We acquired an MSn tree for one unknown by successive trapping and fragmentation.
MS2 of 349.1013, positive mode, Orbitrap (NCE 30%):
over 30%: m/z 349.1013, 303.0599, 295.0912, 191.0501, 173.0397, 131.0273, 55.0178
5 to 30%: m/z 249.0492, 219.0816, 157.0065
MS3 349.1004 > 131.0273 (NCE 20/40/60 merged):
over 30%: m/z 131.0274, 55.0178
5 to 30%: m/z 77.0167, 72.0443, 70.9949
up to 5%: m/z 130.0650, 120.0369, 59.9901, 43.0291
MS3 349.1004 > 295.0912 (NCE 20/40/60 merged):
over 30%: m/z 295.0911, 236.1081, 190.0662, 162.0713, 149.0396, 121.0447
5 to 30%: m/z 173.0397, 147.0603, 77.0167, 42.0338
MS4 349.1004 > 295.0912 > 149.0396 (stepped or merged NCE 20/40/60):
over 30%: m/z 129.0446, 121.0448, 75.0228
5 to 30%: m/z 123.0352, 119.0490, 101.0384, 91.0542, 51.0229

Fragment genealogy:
C17H18FN2O3S+ -(C13H11FO2)-> C4H7N2OS+
C17H18FN2O3S+ -(C3H2O)-> C14H16FN2O2S+ -(C5H10N2OS)-> C9H6FO+
Adduct	[M+H]+
Formula	C17H17FN2O3S
Smiles	C12=NC(C)=C(C(=O)OCC)C(c3cccc(F)c3)N1C(=O)CCS2
